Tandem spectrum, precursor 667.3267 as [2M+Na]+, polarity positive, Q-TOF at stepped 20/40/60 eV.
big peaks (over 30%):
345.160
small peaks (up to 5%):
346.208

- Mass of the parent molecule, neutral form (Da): 322.1693
- Composition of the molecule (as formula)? C17H23FN2O3
